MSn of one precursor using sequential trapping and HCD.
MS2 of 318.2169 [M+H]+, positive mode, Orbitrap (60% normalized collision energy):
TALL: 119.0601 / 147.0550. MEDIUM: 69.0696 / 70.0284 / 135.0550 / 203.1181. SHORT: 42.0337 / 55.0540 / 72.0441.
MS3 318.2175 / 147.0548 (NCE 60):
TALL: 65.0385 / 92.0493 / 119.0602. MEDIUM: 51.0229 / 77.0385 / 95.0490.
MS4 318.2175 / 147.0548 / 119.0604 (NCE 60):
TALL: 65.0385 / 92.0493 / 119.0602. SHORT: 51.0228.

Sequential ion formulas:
C18H28N3O2+, minus C10H21NO gives C8H7N2O+, minus CO gives C7H7N2+
Q: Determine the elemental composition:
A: C18H27N3O2
Q: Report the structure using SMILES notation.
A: CC1COCCN(C(=O)Nc2ccccc2N2CCCCC2)C1
